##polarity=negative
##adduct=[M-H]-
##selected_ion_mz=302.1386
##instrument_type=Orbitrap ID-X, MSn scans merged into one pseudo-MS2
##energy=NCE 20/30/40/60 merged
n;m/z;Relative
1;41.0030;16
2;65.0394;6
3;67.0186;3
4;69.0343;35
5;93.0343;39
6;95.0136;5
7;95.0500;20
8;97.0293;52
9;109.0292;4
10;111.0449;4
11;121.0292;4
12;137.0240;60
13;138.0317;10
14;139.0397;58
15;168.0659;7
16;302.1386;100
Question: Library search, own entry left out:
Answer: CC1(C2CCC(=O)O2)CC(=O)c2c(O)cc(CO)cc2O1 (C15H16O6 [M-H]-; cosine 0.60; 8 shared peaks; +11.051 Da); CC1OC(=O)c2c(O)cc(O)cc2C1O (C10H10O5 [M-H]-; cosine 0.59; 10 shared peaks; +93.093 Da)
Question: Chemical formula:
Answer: C17H21NO4
Question: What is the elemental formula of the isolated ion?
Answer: C17H20NO4-
Question: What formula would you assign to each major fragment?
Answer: 139.0397 C7H7O3-, 137.0240 C7H5O3-, 95.0500 C6H7O-, 93.0343 C6H5O-, 69.0343 C4H5O-
Question: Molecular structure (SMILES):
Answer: CC(Cc1ccc(O)cc1)NCC(O)c1cc(O)cc(O)c1
Question: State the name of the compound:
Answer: fenoterol
